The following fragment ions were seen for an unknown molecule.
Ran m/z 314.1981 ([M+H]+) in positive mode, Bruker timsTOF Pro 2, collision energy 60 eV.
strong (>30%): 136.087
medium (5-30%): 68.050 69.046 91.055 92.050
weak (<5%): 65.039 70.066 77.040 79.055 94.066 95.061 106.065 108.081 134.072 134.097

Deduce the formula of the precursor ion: C17H24N5O+. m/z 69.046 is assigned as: C3H5N2+. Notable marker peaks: 91.055 = benzyl/tropylium; 77.040 = phenyl. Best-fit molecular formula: C17H23N5O. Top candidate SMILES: CCCc1ccc(NC(=O)NC2CCCn3nc(C)nc32)cc1. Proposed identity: 3-{2-methyl-5H,6H,7H,8H-[1,2,4]triazolo[1,5-a]pyridin-8-yl}-1-(4-propylphenyl)urea.
